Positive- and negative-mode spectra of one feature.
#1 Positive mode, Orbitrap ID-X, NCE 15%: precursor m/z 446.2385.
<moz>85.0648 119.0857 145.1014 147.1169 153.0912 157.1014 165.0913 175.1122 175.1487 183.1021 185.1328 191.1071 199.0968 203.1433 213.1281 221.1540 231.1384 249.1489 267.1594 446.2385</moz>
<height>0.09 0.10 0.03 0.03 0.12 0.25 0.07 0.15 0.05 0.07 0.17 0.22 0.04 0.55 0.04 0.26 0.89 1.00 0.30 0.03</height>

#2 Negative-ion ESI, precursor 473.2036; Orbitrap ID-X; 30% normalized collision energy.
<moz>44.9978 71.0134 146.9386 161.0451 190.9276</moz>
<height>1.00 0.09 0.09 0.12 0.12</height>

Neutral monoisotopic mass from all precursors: 428.2047 from 446.2385 as [M+NH4]+; 428.2054 from 473.2036 as [M+HCOO]-.
FORMULA: C21H32O9
FRAGMENTS: from the [M+HCOO]- precursor, 161.0451 C6H9O5-, 71.0134 C3H3O2-, 44.9978 CHO2-
CLASS: Prenol lipids / Terpene glycosides
SMILES: C=CC1(C)CC(O)C2C(C)C(=O)OC2C1C(C)=COC1OC(CO)C(O)C(O)C1O
